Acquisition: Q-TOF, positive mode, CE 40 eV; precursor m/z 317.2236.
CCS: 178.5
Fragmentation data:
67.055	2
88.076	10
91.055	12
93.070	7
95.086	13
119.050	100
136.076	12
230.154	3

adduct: [M+H]+
neutral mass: 316.2151
formula: C19H28N2O2
precursor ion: C19H29N2O2+
fragments: 230.154 C15H20NO+; 136.076 C8H10NO+; 119.050 C8H7O+; 95.086 C7H11+; 93.070 C7H9+; 91.055 C7H7+; 88.076 C4H10NO+
smiles: Cc1ccc(C(=O)NCC2(N3CCOCC3)CCCCC2)cc1
